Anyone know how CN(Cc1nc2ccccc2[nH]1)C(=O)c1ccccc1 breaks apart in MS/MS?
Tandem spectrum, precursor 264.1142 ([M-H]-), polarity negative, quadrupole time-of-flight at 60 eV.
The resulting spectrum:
142.0403: 10% "C8H4N3-" / 134.0604: 19% "C8H8NO-" / 131.0608: 28% "C8H7N2-" / 130.0543: 11% "C8H6N2-" / 117.0452: 12% "C7H5N2-" / 77.0398: 100% "C6H5-"
